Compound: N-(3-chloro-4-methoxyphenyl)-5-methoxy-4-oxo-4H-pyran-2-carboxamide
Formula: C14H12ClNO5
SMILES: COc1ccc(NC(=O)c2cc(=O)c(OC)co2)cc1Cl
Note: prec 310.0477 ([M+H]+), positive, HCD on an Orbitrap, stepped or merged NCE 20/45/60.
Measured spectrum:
	310.048 [100] (C14H13ClNO5+)
	127.039 [42] (C6H7O3+)
	112.015 [32]
	84.020 [6] (C4H4O2+)
	141.021 [4]
	156.985 [4]
	153.018 [4] (C7H5O4+)
	126.031 [4]
	82.005 [3]
	97.028 [3] (C5H5O2+)
	68.997 [2]
